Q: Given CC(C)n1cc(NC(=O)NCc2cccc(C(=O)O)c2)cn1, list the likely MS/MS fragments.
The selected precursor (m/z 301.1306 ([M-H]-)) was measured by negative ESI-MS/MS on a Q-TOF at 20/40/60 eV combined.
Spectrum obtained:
abundant (> 30 %)	176.035 [C9H6NO3-] 215.094 [C11H11N4O-] 301.130 [C15H17N4O3-]
less abundant (5–30 %)	81.032 82.040 [C3H4N3-] 108.055 [C5H6N3-] 124.088 [C6H10N3-] 132.045 [C8H6NO-]
low abundance (≤ 5 %)	104.049 [C7H6N-] 150.055 [C8H8NO2-]
CCS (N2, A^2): 186.9
